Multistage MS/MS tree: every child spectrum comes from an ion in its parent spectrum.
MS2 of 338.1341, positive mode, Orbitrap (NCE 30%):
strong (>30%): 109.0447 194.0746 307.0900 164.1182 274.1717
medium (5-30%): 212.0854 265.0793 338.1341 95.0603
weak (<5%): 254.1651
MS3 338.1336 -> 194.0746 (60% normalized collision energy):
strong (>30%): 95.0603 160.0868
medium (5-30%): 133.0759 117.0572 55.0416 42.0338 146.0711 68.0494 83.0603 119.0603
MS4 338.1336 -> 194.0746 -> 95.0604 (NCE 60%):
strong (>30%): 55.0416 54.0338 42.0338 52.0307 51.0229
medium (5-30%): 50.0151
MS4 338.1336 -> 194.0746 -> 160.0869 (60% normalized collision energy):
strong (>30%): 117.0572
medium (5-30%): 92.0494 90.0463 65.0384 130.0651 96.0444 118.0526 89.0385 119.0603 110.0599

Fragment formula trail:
C16H21FN3O2S+ -(C7H9FO2)-> C9H12N3S+ -(C4H5NS)-> C5H7N2+
C16H21FN3O2S+ -(C7H9FO2)-> C9H12N3S+ -(H2S)-> C9H10N3+
Q: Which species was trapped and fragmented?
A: [M+H]+
Q: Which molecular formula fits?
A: C16H20FN3O2S
Q: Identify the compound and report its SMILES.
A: Cn1ccc(C2CCCN(S(=O)(=O)Cc3ccccc3F)C2)n1
